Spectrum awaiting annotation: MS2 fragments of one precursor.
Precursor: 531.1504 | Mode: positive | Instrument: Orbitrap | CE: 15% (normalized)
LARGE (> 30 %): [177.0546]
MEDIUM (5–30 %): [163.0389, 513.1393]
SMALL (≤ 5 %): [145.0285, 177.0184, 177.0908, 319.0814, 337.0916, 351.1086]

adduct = [M+H]+
neutral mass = 530.1424
formula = C26H26O12
smiles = COc1ccc(C=CC(=O)OC2C(O)CC(O)(C(=O)O)CC2OC(=O)C=Cc2ccc(O)c(O)c2)cc1O
